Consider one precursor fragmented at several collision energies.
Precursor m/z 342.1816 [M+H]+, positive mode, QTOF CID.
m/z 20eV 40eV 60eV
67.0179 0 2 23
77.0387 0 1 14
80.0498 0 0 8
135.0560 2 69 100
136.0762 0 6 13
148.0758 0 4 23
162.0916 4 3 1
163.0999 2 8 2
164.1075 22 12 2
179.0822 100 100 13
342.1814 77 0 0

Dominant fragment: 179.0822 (C9H11N2O2+) at low energy, 135.0560 (C7H7N2O+) at high energy.
{"formula": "C19H23N3O3", "smiles": "COc1ccc2c(c1)CCCN2C(=O)c1n[nH]c2c1CC(C)OC2C"}
